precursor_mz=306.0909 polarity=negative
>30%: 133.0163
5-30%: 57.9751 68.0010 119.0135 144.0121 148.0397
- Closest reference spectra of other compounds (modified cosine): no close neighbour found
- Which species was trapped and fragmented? [M-H]-
- Formula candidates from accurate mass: C17H13F4N (-0.8 ppm), C9H17F4N3O2S (+1.4 ppm), C14H20ClF2NS (+2.8 ppm), C14H17N3O3S (-2.9 ppm); 23 CHNOPSFCl formulas within 5 ppm
- Neutral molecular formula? C14H17N3O3S
- Unsaturation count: 8
- Proposed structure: COc1ccc(C=NNC2=NC(=O)C(C)(C)S2)cc1OC
- Instrument: Orbitrap ID-X
- Collision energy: NCE 60
